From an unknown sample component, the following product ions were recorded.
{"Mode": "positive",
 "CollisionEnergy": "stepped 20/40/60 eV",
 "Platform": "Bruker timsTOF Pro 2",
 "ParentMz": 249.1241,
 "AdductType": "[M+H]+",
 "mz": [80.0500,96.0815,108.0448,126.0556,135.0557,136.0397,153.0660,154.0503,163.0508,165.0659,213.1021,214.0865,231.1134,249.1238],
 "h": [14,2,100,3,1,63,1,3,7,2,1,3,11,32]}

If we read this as [M+H]+, the neutral should be 249.1241 - 1.0073 = 248.1168 Da.
Candidate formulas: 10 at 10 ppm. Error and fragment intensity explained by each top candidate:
C13H16N2O3 +2.9 ppm, 98%
C8H17ClN6O +6.4 ppm, 47%
C7H17N6O2P +7.1 ppm, 68%
Looks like C13H16N2O3 is the answer: fragments fit, +2.9 ppm, RDBE 7.
Annotated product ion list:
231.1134 C13H15N2O2+, loss of water (H2O)
163.0508 C8H7N2O2+, loss of C5H10O
136.0397 C7H6NO2+, loss of C6H11NO
108.0448 C6H6NO+, loss of C7H11NO2
80.0500 C5H6N+, loss of C8H11NO3
Product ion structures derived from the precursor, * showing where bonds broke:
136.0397 *C(=O)c1cc(C)cc(O)n1
108.0448 *c1cc(C)cc(O)n1
Assigned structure Cc1cc(O)nc(C(=O)N2CC(O)(C3CC3)C2)c1; molecular formula C13H16N2O3.
